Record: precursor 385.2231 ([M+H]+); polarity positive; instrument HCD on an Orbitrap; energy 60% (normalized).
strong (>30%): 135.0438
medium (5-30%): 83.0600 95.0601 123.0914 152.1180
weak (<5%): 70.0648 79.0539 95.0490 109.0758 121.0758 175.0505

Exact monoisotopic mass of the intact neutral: 384.2161. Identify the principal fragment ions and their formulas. 152.1180 C8H14N3+, 135.0438 C8H7O2+, 123.0914 C7H11N2+, 95.0601 C5H7N2+, 83.0600 C4H7N2+. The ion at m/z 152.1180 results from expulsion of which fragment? C13H15NO3. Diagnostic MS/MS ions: 135.0438 = methylenedioxybenzyl or methoxybenzoyl. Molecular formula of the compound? C21H28N4O3. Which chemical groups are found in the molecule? amide; methoxy; benzene ring; pyrrolidine; imidazole. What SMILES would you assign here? COc1ccccc1C(=O)NC(C(=O)N1CCC(c2nccn2C)C1)C(C)C.
